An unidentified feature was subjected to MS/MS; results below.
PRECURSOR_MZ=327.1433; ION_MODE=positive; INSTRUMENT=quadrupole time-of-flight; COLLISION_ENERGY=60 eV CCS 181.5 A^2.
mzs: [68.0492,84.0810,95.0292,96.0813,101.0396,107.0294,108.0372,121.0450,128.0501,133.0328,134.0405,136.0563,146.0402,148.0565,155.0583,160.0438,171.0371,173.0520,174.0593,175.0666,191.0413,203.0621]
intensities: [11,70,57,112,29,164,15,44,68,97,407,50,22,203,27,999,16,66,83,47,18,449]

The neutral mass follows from [M+H]+ as 327.1433 - 1.0073 = 326.1360 Da.
My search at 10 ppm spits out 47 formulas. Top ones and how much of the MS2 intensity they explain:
C10H15FN10O2 -1.0 ppm, 100%
C15H17F3N4O +1.8 ppm, 99%
C15H20F2N4S -5.1 ppm, 100%
C18H16F2N4 +5.3 ppm, 99%
Coverage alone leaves C15H17F3N4O and C10H15FN10O2 tied. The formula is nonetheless C15H17F3N4O (+1.8 ppm, RDBE 8).
My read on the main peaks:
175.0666 C10H8FN2+, loss of C5H10F2N2O
174.0593 C10H7FN2+, loss of C5H11F2N2O
134.0405 C8H5FN+, loss of C7H13F2N3O
96.0813 C6H10N+, loss of C9H8F3N3O
84.0810 C5H10N+, loss of C10H8F3N3O; tetrahydropyridinium (piperidine type)
Annotation: C(F)(F)(F)c1ccc(C#N)cc1NC1CCN(CC(N)=O)CC1, C15H17F3N4O
